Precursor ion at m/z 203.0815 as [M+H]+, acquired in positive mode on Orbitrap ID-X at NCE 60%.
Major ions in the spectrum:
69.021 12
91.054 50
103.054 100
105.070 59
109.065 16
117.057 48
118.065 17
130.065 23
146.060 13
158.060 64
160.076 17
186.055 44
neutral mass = 202.0742
precursor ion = C11H11N2O2+
fragments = 186.055 C11H8NO2+, 109.065 C7H9O+, 91.054 C7H7+
neutral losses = H3N (ammonia) to 186.055
formula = C11H10N2O2
smiles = Cc1cccc(Oc2cnc(=O)[nH]c2)c1
name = Tolimidone
